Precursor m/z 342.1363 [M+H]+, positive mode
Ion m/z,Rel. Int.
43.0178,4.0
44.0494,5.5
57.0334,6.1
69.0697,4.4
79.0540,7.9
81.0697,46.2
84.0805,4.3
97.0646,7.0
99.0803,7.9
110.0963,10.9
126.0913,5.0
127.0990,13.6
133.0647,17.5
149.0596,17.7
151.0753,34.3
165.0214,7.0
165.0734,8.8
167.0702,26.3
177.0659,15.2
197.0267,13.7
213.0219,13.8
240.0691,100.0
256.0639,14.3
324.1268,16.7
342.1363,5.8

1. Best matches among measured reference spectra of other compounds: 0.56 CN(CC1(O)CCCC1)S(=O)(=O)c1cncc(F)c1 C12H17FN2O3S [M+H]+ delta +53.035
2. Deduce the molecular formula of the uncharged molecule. C16H23NO5S
3. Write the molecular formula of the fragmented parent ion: C16H24NO5S+
4. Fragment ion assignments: 324.1268 C16H22NO4S+; 256.0639 C11H14NO4S+; 240.0691 C11H14NO3S+; 213.0219 C9H9O4S+; 151.0753 C9H11O2+; 149.0596 C9H9O2+; 133.0647 C9H9O+; 81.0697 C6H9+
5. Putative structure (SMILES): Cc1cc(C(=O)O)cc(S(=O)(=O)N(C)CC2CCCOC2)c1C
6. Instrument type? Orbitrap ID-X
7. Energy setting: 30% (normalized)
